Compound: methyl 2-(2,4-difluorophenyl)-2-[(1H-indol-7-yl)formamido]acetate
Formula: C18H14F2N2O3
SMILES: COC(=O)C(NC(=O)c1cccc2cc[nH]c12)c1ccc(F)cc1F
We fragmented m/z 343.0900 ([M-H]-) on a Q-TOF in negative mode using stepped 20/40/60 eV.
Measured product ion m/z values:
over 30%:
267.0736 [C16H9F2N2-]	311.0636 [C17H9F2N2O2-]
5 to 30%:
93.0139 [C6H2F-]	141.0459 [C9H5N2-]	169.0408 [C10H5N2O-]	263.0622 [C16H8FN2O-]	266.0658	291.0573 [C17H8FN2O2-]
